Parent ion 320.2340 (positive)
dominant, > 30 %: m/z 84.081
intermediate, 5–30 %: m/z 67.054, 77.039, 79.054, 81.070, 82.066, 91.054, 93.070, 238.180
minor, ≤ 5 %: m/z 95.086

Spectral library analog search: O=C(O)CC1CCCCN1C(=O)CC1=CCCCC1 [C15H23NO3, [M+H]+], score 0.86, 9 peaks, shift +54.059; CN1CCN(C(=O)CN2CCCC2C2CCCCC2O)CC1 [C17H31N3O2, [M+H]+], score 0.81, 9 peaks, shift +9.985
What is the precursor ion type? [M+H]+
Formula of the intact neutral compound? C18H29N3O2
Translate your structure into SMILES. Cc1nccn1CC1CCCN1C(=O)CCCC1CCOCC1
Instrument: Bruker timsTOF Pro 2
CE: 60 eV
Collision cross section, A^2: 169.1
